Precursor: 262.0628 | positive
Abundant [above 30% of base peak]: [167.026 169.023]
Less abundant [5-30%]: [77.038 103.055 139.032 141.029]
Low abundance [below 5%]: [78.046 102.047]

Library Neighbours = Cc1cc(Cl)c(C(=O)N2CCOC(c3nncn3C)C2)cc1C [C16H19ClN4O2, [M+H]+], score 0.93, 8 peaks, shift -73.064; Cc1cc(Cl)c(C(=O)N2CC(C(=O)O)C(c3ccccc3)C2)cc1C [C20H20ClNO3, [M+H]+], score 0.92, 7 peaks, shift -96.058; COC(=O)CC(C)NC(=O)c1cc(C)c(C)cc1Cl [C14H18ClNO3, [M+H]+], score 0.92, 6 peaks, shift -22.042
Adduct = [M+H-NH3]+
Formula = C14H15ClN2O2
Fragments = 167.026 C9H8ClO+, 139.032 C8H8Cl+, 103.055 C8H7+, 77.038 C6H5+
Smiles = C#CCC(NC(=O)c1cc(C)c(C)cc1Cl)C(N)=O
Instrument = Bruker timsTOF Pro 2
Collision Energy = 20/40/60 eV combined
Ccs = 154.9
